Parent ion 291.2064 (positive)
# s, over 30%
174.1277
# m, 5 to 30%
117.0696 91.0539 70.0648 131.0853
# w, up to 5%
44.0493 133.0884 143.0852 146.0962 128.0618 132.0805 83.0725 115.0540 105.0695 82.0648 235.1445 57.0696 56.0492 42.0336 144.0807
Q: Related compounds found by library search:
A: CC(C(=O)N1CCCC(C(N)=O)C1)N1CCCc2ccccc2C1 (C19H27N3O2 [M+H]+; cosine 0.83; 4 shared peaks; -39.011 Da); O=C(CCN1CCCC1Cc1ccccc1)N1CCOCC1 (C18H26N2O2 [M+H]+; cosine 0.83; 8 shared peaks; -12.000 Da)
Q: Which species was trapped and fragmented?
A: [M+H]+
Q: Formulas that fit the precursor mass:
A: C17H26N2O2 (-1.0 ppm), C10H26N8S (-3.4 ppm), C14H27FN2O3 (-5.0 ppm); 5 CHNOPSFCl formulas within 5 ppm
Q: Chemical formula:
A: C17H26N2O2
Q: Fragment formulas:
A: 174.1277 C12H16N+, 143.0852 C11H11+, 133.0884 C9H11N+, 131.0853 C10H11+, 117.0696 C9H9+, 91.0539 C7H7+, 70.0648 C4H8N+, 44.0493 C2H6N+
Q: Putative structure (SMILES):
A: CN1CC(NC(=O)OC(C)(C)C)CC(c2ccccc2)C1
Q: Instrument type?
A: Orbitrap ID-X
Q: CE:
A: NCE 60
